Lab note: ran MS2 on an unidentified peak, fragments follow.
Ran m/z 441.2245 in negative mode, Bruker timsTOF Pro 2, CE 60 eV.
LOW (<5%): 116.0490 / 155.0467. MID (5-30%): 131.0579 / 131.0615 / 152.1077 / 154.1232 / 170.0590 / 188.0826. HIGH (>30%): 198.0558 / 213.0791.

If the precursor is [M+HCOO]-, then M = 441.2245 - 44.9982 = 396.2263 Da.
Of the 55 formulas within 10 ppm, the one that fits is C21H28N6O2 (-2.7 ppm, RDBE 11).
Fragment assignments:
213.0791 C11H9N4O-, loss of C11H20N2O3
154.1232 C9H16NO-, loss of C13H13N5O3
152.1077 C9H14NO-, loss of C13H15N5O3
Answer: C21H28N6O2, CCNC(=O)C1(NCc2nnc3n(C)c(=O)c4cc(C)ccc4n23)CCCCC1
